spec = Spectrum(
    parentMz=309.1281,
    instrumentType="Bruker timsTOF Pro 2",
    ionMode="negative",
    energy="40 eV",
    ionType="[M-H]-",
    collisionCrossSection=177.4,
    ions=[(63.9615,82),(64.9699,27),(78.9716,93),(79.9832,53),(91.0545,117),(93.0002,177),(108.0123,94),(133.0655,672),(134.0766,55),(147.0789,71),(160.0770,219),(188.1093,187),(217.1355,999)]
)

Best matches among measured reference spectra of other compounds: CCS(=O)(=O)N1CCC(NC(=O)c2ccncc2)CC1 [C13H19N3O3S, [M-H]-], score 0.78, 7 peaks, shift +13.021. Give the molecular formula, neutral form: C15H22N2O3S. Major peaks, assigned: 217.1355 C13H17N2O-; 188.1093 C12H14NO-; 160.0770 C10H10NO-; 133.0655 C9H9O-; 93.0002 C2H5O2S-. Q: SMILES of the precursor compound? CCS(=O)(=O)N1CCC(NC(=O)c2cccc(C)c2)CC1.
